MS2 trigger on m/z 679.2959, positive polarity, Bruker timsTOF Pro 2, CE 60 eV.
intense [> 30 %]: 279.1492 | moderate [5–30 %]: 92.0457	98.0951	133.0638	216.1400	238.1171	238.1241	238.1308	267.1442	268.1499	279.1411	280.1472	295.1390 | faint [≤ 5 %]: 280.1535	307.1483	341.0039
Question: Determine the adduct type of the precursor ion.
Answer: [2M+Na]+
Question: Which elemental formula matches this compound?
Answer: C17H20N4O3
Question: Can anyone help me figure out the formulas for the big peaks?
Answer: 216.1400 C14H18NO+; 133.0638 C9H9O+
Question: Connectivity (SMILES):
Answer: Cc1ccc(C(=O)N2CCCC(n3cc(C(=O)O)nn3)C2)cc1C
